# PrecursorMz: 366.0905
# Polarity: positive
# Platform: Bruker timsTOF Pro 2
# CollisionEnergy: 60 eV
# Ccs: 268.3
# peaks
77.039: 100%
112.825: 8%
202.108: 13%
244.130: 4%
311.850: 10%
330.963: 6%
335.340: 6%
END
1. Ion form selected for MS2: [M+Na]+
2. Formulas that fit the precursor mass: C16H22ClNO3S (+1.1 ppm), C13H20ClF2NO5 (+4.3 ppm), C10H17N9OS2 (+4.5 ppm), C14H18F5NOS (-4.8 ppm), C9H16F3N7O2S (-7.4 ppm); 76 CHNOPSFCl formulas within 10 ppm
3. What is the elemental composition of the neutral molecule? C16H22ClNO3S
4. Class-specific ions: 77.039 = phenyl
5. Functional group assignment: amide, sulfone, benzene ring, piperidine, aryl chloride
6. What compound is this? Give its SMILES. C1CN(C(=O)CS(=O)(=O)C(C)c2ccc(Cl)cc2)CCC1C
7. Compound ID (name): 2-[1-(4-chlorophenyl)ethanesulfonyl]-1-(4-methylpiperidin-1-yl)ethan-1-one
